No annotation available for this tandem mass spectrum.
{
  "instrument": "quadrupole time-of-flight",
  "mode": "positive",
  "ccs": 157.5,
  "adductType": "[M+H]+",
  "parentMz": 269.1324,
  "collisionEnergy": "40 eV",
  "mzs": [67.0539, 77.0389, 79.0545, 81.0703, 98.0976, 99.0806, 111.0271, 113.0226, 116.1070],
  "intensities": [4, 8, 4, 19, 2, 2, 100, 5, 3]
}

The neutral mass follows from [M+H]+ as 269.1324 - 1.0073 = 268.1251 Da.
There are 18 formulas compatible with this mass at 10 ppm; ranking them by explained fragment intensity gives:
C13H20N2O2S +2.1 ppm, 97%
C8H15F3N6O -3.1 ppm, 94%
C15H18F2O2 -8.8 ppm, 93%
C10H18F2N2O4 +6.2 ppm, 88%
Equal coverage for C13H20N2O2S and C8H15F3N6O in the MS/MS; the formula we report is C13H20N2O2S (+2.1 ppm, RDBE 5).
Explained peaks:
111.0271 C6H7S+, loss of C7H14N2O2
81.0703 C6H9+, loss of C7H12N2O2S
79.0545 C6H7+, loss of C7H14N2O2S
77.0389 C6H5+, loss of C7H16N2O2S
67.0539 C5H7+, loss of C8H14N2O2S
Substructure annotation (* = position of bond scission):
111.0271 *C(C)c1cccs1
81.0703 *CC1(*)CCCC1
79.0545 *CC1(*)CCCC1
67.0539 *C1(*)CCCC1
Spectrum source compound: CC(NC(=O)NC1(CO)CCCC1)c1cccs1, C13H20N2O2S.
